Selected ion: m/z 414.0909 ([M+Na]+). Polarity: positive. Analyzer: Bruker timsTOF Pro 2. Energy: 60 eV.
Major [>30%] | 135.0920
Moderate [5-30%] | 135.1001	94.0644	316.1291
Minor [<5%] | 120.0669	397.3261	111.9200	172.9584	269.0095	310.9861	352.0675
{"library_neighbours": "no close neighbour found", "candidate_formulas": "C18H16ClF2N5O (+1.4 ppm), C12H18ClN7O6 (+2.5 ppm), C18H15F2N3O5 (+9.5 ppm); 151 CHNOPSFCl formulas within 10 ppm", "formula": "C18H16ClF2N5O", "fragments": "135.0920 C8H11N2+, 94.0644 C6H8N+", "smiles": "Cn1ncc2c1CCCC2Nc1cnn(-c2ccc(F)cc2F)c(=O)c1Cl"}
